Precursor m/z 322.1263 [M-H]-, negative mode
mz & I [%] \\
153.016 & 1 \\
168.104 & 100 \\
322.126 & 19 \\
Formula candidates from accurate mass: C17H19F2NO3 (+0.9 ppm), C11H20F2N5O2P (+4.0 ppm), C11H22ClN5O4 (-7.6 ppm); 38 CHNOPSFCl formulas within 10 ppm. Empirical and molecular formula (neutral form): C17H19F2NO3. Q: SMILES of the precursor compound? O=C(O)C1CC2CCCCC2N1C(=O)Cc1cccc(F)c1F. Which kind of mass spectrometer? Bruker timsTOF Pro 2. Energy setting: 20 eV. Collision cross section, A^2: 176.0.
